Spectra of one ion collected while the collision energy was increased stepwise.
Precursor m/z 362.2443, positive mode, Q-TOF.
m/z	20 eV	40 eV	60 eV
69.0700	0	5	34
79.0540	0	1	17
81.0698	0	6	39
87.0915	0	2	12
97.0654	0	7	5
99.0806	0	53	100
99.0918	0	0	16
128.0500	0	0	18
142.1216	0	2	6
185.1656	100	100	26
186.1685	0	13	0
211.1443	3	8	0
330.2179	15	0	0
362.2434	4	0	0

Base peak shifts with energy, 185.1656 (C10H21N2O+) first, then 99.0806 (C6H11O+) at the top of the ramp.
ADDUCT	[M+H]+
FRAGMENTS	330.2179 C19H28N3O2+; 185.1656 C10H21N2O+; 128.0500 C9H6N+; 99.0918 C5H11N2+; 99.0806 C6H11O+; 87.0915 C4H11N2+; 81.0698 C6H9+; 79.0540 C6H7+
FORMULA	C20H31N3O3
NAME	N-(2-methoxy-2-phenylethyl)-4-[(oxan-4-yl)methyl]piperazine-1-carboxamide
SMILES	COC(CNC(=O)N1CCN(CC2CCOCC2)CC1)c1ccccc1
